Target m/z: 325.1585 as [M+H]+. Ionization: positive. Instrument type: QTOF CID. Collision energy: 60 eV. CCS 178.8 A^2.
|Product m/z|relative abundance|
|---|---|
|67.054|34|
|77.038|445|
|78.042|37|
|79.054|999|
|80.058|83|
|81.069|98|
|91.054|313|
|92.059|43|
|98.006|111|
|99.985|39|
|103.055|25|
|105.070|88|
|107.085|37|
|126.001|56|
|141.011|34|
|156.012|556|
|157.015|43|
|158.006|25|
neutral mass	324.1508
formula	C16H24N2O3S
rdbe	6
groups	amide; methoxy; thiazole
name	N-{3-ethoxyspiro[3.4]octan-1-yl}-2-(methoxymethyl)-1,3-thiazole-4-carboxamide
smiles	CCOC1CC(NC(=O)c2csc(COC)n2)C12CCCC2
